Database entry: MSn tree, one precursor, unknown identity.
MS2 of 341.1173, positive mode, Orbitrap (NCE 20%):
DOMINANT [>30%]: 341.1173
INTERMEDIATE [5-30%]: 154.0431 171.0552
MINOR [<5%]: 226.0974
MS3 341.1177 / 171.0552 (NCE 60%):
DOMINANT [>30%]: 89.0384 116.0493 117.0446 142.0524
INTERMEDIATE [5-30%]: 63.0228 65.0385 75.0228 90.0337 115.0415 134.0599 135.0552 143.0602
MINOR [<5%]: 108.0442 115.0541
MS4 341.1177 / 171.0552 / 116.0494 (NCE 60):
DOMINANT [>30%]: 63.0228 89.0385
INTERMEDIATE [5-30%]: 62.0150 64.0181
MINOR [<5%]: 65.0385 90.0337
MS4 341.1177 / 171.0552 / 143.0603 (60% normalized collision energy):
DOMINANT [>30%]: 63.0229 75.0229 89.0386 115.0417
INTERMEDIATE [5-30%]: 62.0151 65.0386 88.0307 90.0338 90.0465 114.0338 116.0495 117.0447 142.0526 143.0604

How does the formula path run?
C16H17N6OS+, minus C6H10N4S gives C10H7N2O+, minus C2HNO gives C8H6N+
C16H17N6OS+, minus C6H10N4S gives C10H7N2O+, minus CO gives C9H7N2+
Which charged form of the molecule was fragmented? [M+H]+. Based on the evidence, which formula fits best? C16H16N6OS. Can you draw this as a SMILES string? Cc1nnc(N2CC(NC(=O)c3cccc(-n4cccn4)c3)C2)s1.
